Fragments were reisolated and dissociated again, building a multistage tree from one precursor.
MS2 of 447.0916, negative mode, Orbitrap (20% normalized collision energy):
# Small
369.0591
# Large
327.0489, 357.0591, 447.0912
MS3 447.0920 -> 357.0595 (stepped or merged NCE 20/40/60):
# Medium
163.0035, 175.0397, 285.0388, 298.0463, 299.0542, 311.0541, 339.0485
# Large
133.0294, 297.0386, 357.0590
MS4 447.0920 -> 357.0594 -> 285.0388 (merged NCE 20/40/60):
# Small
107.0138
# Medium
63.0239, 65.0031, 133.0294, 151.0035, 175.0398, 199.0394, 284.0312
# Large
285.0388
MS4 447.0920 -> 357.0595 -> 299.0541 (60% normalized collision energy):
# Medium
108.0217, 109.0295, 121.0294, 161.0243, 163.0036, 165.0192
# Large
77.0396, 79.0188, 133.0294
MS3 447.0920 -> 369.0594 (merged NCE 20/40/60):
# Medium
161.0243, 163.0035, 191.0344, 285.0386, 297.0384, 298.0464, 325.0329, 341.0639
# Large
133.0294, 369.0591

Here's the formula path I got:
C21H19O11- -(C3H6O3)-> C18H13O8- -(C3H4O2)-> C15H9O6-
C21H19O11- -(C3H6O3)-> C18H13O8- -(C2H2O2)-> C16H11O6-
C21H19O11- -(C2H6O3)-> C19H13O8-
Question: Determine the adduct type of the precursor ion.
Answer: [M-H]-
Question: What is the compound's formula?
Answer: C21H20O11
Question: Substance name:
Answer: Orientin
Question: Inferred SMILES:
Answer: O=c1cc(-c2ccc(O)c(O)c2)oc2c(C3OC(CO)C(O)C(O)C3O)c(O)cc(O)c12
